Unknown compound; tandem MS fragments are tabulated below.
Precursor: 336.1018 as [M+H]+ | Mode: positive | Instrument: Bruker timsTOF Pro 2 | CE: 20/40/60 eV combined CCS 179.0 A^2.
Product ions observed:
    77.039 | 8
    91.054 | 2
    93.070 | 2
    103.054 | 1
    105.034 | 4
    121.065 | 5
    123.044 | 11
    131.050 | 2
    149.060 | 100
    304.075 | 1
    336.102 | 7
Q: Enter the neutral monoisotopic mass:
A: 335.0940
Q: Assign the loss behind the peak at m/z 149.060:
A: C6H9N3O2S
Q: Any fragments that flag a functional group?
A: 91.054 = benzyl/tropylium; 77.039 = phenyl
Q: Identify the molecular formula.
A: C15H17N3O4S
Q: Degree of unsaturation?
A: 9
Q: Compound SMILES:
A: COC(=O)CCc1nnc(NCc2ccc3c(c2)OCCO3)s1
